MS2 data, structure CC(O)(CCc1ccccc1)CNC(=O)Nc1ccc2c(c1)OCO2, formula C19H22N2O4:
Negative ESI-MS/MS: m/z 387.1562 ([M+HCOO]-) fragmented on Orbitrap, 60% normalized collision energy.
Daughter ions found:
strong (>30%): 41.9980 [CNO-] 44.9977 [CHO2-]
medium (5-30%): 136.0396 [C7H6NO2-] 108.0449 [C6H6NO-] 95.0132 [C5H3O2-]
weak (<5%): 65.9979 134.0241 [C7H4NO2-] 107.0370 [C6H5NO-]
